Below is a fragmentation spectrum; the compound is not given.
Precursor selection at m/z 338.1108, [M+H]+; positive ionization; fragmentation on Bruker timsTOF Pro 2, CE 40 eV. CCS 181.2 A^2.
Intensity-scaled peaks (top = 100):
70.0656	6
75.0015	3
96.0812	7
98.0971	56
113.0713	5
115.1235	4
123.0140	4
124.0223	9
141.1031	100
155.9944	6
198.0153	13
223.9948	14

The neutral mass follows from [M+H]+ as 338.1108 - 1.0073 = 337.1035 Da.
Taking C14H19N5OS2 from the 71 candidates at 10 ppm (+1.2 ppm error, RDBE 8).
Given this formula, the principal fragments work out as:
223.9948 C8H6N3OS2+, loss of C6H14N2
198.0153 C7H8N3S2+, loss of C7H12N2O
141.1031 C7H13N2O+, loss of C7H7N3S2
115.1235 C6H15N2+, loss of C8H5N3OS2
113.0713 C5H9N2O+, loss of C9H11N3S2
98.0971 C6H12N+, loss of C8H8N4OS2
96.0812 C6H10N+, loss of C8H10N4OS2
70.0656 C4H8N+, loss of C10H12N4OS2
Each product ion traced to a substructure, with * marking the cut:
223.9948 *C(=O)Nc1nc(-c2sccc2C)ns1
198.0153 *Nc1nc(-c2sccc2C)ns1
141.1031 *C(=O)NC1CCN(C)CC1
115.1235 *NC1CCN(C)CC1
All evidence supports C14H19N5OS2 with the connectivity Cc1ccsc1-c1nsc(NC(=O)NC2CCN(C)CC2)n1.
